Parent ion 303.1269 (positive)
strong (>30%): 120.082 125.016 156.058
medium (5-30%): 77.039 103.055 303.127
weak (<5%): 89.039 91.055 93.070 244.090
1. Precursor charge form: [M+H]+
2. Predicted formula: C17H19ClN2O
3. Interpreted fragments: 156.058 C8H11ClN+; 125.016 C7H6Cl+; 120.082 C8H10N+
4. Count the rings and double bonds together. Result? 9
5. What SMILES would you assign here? CN(Cc1cccc(Cl)c1)C(=O)C(N)Cc1ccccc1
6. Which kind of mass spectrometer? Bruker timsTOF Pro 2
7. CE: stepped 20/40/60 eV
8. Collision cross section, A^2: 174.9
